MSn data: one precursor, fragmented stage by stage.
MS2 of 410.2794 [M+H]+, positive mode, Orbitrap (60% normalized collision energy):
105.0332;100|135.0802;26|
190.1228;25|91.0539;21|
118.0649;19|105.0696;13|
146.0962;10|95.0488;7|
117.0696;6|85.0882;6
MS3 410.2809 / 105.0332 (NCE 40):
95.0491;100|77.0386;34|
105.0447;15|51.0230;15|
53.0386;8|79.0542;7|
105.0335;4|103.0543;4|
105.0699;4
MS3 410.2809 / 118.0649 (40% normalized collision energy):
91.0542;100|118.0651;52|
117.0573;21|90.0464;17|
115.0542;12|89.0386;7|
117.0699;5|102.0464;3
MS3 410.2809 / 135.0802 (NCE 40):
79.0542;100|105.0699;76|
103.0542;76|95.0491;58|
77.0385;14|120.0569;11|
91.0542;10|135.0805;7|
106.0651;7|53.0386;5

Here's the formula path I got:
C25H36N3O2+, minus C18H31N3O gives C7H5O+
C25H36N3O2+, minus C17H28N2O2 gives C8H8N+
C25H36N3O2+, minus C16H25N3O gives C9H11O+
1. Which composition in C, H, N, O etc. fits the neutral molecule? C25H35N3O2
2. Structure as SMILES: CCN(CC)Cc1ccc(C(=O)N(CCc2ccccc2OC)C2CCNC2)cc1
